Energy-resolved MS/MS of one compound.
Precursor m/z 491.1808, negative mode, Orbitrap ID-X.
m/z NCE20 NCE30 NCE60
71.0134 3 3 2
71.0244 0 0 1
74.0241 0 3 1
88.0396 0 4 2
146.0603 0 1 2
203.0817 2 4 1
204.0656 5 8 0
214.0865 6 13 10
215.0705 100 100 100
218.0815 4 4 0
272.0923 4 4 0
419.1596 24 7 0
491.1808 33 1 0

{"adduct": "[M-H]-", "fragments": "419.1596 C24H23N2O5-, 215.0705 C13H11O3-, 214.0865 C13H12NO2-", "formula": "C27H28N2O7", "smiles": "Cc1c(OCC(=O)NC(Cc2ccccc2)C(=O)NCCC(=O)O)ccc2c3c(c(=O)oc12)CCC3", "name": "EiM07-17364"}
